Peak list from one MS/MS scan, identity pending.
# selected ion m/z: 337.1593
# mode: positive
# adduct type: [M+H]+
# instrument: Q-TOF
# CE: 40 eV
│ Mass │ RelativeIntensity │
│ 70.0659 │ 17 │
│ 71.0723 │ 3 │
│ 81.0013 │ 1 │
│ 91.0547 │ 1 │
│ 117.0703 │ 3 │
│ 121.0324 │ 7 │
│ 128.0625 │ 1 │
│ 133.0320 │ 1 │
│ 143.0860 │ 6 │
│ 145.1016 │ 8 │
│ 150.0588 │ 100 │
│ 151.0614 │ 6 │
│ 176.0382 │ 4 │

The [M+H]+ assignment implies a neutral mass of 337.1593 - 1.0073 = 336.1520 Da.
47 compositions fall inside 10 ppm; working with C17H24N2O3S (+3.7 ppm; RDBE 7).
Going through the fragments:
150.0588 C5H12NO2S+, loss of C12H13NO
145.1016 C11H13+, loss of C6H12N2O3S
143.0860 C11H11+, loss of C6H14N2O3S
121.0324 C4H9O2S+, loss of C13H16N2O
70.0659 C4H8N+, loss of C13H17NO3S; pyrrolinium (proline/pyrrolidine immonium)
Fragments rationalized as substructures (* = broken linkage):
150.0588 *N1CCC(S(C)(=O)=O)C1
145.1016 *CC1(C)Cc2ccccc2C1
143.0860 *CC1(C)Cc2ccccc2C1
70.0659 *C1CCN(*)C1
Output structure CC1(CNC(=O)N2CCC(S(C)(=O)=O)C2)Cc2ccccc2C1, formula C17H24N2O3S.
